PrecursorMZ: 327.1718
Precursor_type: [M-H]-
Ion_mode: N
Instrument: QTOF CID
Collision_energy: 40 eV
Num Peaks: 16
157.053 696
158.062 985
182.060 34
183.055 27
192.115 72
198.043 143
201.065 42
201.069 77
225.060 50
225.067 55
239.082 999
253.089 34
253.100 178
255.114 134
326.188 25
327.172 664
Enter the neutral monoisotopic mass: 328.1787
Fragment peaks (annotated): 255.114 C15H15N2O2-, 253.100 C15H13N2O2-, 239.082 C14H11N2O2-, 158.062 C10H8NO-, 157.053 C10H7NO-
What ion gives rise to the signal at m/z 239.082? C14H11N2O2-
Empirical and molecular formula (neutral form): C19H24N2O3
What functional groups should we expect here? amide, phenol, alcohol, benzene ring, pyridine
Proposed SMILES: Cc1nc2ccc(O)cc2cc1C(=O)NC(C1CC1)C(C)(C)CO
